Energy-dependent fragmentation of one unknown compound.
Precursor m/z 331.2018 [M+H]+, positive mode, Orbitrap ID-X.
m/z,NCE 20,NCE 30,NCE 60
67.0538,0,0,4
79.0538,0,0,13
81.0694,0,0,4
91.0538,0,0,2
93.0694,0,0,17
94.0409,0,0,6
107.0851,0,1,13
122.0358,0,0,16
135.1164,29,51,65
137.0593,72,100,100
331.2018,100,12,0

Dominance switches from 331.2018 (C19H27N2O3+) to 137.0593 (C8H9O2+) across the collision energy range.
1. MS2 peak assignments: 137.0593 C8H9O2+; 135.1164 C10H15+; 122.0358 C7H6O2+; 107.0851 C8H11+; 93.0694 C7H9+; 79.0538 C6H7+
2. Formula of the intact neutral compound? C19H26N2O3
3. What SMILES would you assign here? COc1ccc(CNC(=O)NC23CC4CC(CC(C4)C2)C3)cc1O
